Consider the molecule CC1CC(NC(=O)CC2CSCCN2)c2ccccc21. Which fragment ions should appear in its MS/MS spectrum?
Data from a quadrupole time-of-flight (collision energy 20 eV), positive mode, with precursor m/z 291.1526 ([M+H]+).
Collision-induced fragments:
131.0861 (1000) [C10H11+],
102.0376 (439) [C4H8NS+],
291.1529 (401) [C16H23N2OS+],
161.0751 (316) [C6H13N2OS+],
190.1235 (62) [C12H16NO+]
Collision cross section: 177.0
